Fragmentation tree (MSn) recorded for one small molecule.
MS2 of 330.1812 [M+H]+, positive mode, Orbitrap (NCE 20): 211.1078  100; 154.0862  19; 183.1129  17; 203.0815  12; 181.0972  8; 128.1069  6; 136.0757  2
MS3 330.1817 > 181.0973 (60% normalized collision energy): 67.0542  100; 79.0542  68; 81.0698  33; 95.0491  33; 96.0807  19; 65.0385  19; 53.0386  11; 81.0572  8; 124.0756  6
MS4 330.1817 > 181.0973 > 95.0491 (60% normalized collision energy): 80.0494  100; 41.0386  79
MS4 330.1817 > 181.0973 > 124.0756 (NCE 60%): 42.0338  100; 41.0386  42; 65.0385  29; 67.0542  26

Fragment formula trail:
C18H24N3O3+ -(C9H11NO)-> C9H13N2O2+ -(C3H6N2O)-> C6H7O+
C18H24N3O3+ -(C9H11NO)-> C9H13N2O2+ -(C2H3NO)-> C7H10NO+
{"formula": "C18H23N3O3", "smiles": "O=C(NCC(=O)N1CCc2ccccc21)N1CCC2(CCO2)CC1"}
